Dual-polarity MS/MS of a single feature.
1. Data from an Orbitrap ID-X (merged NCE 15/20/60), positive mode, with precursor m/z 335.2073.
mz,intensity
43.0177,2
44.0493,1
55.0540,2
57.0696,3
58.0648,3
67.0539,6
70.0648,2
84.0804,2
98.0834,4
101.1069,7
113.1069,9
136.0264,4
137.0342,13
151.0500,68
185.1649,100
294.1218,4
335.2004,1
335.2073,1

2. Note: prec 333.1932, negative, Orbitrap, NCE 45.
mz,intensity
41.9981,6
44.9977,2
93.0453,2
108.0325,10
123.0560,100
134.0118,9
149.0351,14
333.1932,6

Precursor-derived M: 334.2000 from 335.2073 as [M+H]+, 334.2005 from 333.1932 as [M-H]-.
Formula: C17H26N4O3
Fragments: from the [M-H]- precursor, 149.0351 C7H5N2O2-, 134.0118 C6H2N2O2-, 123.0560 C6H7N2O-, 108.0325 C5H4N2O-, 41.9981 CNO-
Smiles: COc1cc(NC(=O)N2CCN(C3CCOCC3)CC2C)ccn1
